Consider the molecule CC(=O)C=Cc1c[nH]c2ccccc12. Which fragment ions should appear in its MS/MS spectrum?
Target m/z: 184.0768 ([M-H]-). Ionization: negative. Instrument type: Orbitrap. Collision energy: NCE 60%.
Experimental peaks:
peak 116.0499 / 4
peak 140.0497 / 48
peak 141.0576 / 6
peak 142.0653 / 100
peak 144.0447 / 2
peak 166.0653 / 5
peak 168.0444 / 24
peak 184.0757 / 13
